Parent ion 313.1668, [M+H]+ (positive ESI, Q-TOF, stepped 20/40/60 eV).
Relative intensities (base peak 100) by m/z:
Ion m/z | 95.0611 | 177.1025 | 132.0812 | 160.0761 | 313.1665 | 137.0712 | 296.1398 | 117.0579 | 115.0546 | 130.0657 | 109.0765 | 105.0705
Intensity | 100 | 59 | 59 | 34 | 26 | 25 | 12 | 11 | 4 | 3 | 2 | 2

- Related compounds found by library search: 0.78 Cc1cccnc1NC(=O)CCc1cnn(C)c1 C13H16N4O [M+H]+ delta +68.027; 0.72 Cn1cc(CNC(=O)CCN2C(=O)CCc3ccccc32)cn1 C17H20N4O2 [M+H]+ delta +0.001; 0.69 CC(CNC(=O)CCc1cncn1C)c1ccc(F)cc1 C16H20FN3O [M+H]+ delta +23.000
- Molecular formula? C17H20N4O2
- Key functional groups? amide; benzene ring; pyrazole
- What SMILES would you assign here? Cn1cc(CCC(=O)N2CC(C(N)=O)Cc3ccccc32)cn1
- Library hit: 1-[3-(1-methyl-1H-pyrazol-4-yl)propanoyl]-1,2,3,4-tetrahydroquinoline-3-carboxamide
